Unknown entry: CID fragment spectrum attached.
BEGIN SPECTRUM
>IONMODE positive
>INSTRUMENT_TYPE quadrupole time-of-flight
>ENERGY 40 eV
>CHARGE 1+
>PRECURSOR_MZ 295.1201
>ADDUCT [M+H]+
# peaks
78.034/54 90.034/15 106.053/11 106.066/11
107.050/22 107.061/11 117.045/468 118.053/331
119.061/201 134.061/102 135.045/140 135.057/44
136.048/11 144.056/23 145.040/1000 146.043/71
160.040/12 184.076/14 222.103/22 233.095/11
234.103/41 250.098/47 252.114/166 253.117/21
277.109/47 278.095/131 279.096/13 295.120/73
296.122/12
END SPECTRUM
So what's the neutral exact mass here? 294.1117. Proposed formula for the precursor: C16H15N4O2+. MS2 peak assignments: 145.040 C8H5N2O+, 118.053 C7H6N2+, 117.045 C7H5N2+. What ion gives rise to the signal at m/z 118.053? C7H6N2+. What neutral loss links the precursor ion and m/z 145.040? C8H10N2O. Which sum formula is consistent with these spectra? C16H14N4O2. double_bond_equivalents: 12. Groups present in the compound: amide; benzene ring; pyridine; imidazole. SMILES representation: Cc1cc(NC(=O)c2ccc3nccn3c2)ccc1C(N)=O.
